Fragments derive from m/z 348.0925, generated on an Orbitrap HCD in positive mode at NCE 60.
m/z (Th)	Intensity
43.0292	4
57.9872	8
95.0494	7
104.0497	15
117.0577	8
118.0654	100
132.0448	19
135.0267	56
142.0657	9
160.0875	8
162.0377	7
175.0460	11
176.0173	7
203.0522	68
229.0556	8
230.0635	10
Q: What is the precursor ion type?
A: [M+H]+
Q: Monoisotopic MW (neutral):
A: 347.0841
Q: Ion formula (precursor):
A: C18H14N5OS+
Q: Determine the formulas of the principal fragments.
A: 229.0556 C11H9N4S+, 132.0448 C8H6NO+, 104.0497 C7H6N+
Q: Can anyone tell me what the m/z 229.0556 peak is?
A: C11H9N4S+
Q: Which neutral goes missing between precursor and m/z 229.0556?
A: C7H5NO
Q: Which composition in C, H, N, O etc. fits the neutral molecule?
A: C18H13N5OS
Q: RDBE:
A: 15
Q: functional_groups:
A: benzene ring
Q: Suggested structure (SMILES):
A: Cc1cccc(-c2nnc3sc(Cc4noc5ccccc45)nn23)c1
